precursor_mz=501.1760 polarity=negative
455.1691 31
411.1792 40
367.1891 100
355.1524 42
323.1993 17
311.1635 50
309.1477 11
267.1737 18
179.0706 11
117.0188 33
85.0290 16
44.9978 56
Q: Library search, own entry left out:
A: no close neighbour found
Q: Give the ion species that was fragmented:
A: [M+HCOO]-
Q: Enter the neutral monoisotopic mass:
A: 456.1784
Q: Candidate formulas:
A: C25H28O8 (-1.4 ppm), C27H22F2N4O (+3.6 ppm), C13H25F5N6O6 (+4.9 ppm); 120 CHNOPSFCl formulas within 5 ppm
Q: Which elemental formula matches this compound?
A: C25H28O8
Q: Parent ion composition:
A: C26H29O10-
Q: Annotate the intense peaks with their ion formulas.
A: 455.1691 C25H27O8-, 411.1792 C24H27O6-, 367.1891 C23H27O4-, 355.1524 C21H23O5-, 323.1993 C22H27O2-, 311.1635 C20H23O3-, 85.0290 C4H5O2-, 44.9978 CHO2-
Q: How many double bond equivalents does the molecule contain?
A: 12
Q: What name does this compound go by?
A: Dehydroaustinol
Q: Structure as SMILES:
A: C=C1C2(C=CC(=O)OC2(C)C)CCC2(C)C13OC14C(=O)OC(C)(C(=C)C12C(=O)OC4C)C3O
Q: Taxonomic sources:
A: Penicillium simplicissimum, Aspergillus nidulans, Aspergillus ustus
Q: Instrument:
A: Orbitrap ID-X
Q: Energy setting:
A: NCE 30%
